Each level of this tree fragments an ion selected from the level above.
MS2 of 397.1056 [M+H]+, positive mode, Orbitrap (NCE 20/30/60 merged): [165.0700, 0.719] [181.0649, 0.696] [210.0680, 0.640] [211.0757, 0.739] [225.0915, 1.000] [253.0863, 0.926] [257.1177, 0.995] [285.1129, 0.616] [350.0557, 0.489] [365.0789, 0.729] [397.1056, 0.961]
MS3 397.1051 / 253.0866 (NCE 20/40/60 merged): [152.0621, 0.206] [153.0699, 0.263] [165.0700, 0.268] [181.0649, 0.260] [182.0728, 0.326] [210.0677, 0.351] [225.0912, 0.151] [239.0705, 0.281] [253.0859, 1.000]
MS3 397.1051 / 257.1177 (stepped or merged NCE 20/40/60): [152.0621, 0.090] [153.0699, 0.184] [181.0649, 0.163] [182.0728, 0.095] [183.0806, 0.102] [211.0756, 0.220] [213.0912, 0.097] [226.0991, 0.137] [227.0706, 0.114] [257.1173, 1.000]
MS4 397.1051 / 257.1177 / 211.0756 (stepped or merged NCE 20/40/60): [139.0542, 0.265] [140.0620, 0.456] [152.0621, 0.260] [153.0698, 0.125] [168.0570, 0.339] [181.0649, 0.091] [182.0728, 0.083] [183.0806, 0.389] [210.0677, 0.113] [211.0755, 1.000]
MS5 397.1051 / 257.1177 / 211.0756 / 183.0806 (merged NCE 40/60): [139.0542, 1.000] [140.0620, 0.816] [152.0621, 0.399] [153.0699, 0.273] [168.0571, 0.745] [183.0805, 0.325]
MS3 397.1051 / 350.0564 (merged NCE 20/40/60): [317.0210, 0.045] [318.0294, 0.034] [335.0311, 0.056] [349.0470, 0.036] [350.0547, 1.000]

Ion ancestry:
C18H22O8P+, minus C2H9O5P gives C16H13O3+
C18H22O8P+, minus C2H5O5P gives C16H17O3+, minus C2H6O gives C14H11O2+, minus CO gives C13H11O+
C18H22O8P+, minus C2H7O gives C16H15O7P+
Q: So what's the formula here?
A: C18H21O8P
Q: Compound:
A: Fosbretabulin
Q: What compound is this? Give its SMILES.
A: COc1ccc(C=Cc2cc(OC)c(OC)c(OC)c2)cc1OP(=O)(O)O
